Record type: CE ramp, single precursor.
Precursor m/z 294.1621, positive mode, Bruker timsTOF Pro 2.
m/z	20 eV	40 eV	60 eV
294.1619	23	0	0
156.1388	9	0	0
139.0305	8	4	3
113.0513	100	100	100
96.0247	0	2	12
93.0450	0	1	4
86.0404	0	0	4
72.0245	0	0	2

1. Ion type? [M+H]+
2. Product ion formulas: 113.0513 C5H6FN2+, 96.0247 C5H3FN+
3. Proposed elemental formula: C15H20FN3O2
4. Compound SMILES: O=C(NCC1CCOC2(CCC2)C1)Nc1ccncc1F
